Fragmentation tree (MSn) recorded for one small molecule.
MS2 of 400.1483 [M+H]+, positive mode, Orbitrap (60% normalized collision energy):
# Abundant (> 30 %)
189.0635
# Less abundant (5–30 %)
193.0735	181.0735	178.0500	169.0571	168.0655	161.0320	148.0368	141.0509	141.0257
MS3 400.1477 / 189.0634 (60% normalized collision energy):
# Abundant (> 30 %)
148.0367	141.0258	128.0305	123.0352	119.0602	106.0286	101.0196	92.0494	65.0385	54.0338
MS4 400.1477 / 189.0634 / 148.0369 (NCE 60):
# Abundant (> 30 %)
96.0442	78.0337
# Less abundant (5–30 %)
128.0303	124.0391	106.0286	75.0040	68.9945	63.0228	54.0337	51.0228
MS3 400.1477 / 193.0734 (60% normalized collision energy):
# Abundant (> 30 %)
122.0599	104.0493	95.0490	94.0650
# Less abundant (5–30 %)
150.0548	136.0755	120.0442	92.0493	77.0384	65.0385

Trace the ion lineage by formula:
C18H21F3N3O4+, minus C10H13NO4 gives C8H8F3N2+, minus C2H3N gives C6H5F3N+
C18H21F3N3O4+, minus C8H10F3N2O gives C10H11NO3+
1. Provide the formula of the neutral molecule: C18H20F3N3O4
2. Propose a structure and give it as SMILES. O=C(Cn1nc(C(F)(F)F)c2c1CCC2)Nc1cc(OC)c(OC)c(OC)c1
3. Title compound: 2-[3-(trifluoromethyl)-5,6-dihydrocyclopenta[c]pyrazol-1(4H)-yl]-N-(3,4,5-trimethoxyphenyl)acetamide
